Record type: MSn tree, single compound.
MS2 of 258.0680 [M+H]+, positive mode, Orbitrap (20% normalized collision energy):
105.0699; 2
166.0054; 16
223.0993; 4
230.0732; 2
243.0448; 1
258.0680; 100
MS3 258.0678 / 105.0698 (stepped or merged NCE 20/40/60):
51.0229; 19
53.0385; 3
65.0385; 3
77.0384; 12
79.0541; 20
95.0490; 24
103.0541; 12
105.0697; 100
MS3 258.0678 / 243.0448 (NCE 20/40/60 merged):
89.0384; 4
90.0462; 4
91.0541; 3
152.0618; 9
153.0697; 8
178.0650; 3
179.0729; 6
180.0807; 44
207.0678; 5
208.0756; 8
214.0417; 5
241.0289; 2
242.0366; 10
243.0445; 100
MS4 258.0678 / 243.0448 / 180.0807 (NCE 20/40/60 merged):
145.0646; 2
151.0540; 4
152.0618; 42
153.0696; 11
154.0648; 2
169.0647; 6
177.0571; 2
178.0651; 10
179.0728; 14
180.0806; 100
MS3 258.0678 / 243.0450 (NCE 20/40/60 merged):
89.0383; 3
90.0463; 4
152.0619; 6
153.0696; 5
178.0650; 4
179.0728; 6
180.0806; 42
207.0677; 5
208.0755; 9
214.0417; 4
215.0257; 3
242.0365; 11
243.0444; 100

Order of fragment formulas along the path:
C15H13ClNO+, minus CH3 gives C14H10ClNO+, minus CClO gives C13H10N+
Question: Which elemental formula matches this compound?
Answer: C15H12ClNO
Question: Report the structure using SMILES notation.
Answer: c1cc(Cl)cc2c1N=C(c1ccc(C)cc1)CO2
